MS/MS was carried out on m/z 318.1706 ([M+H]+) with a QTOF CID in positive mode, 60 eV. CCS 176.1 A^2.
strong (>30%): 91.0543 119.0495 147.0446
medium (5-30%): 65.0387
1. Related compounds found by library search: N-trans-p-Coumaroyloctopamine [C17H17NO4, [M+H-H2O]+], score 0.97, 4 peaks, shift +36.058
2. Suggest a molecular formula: C18H23NO4
3. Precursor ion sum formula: C18H24NO4+
4. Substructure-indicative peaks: 91.0543 = benzyl/tropylium
5. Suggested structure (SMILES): C1(NC(=O)c2ccc3c(c2)CCO3)(C(=O)OCC)CCCCC1
